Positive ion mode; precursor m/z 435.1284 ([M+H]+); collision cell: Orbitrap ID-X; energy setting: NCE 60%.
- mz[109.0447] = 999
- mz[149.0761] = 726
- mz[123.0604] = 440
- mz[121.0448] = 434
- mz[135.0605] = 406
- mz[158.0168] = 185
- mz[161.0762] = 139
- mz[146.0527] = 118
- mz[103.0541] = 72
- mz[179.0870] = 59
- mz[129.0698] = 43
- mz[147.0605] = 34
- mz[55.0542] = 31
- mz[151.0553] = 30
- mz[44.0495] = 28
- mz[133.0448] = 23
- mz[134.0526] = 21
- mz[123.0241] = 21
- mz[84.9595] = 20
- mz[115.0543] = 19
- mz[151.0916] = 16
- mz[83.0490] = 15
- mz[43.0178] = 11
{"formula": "C22H21ClF2N2O3", "fragments": "149.0761 C10H10F+, 135.0605 C9H8F+, 123.0604 C8H8F+, 121.0448 C8H6F+, 109.0447 C7H6F+", "smiles": "O=C1C(NC(=O)C2(c3ccc(F)cc3)CCOCC2)CCN1c1ccc(Cl)c(F)c1"}
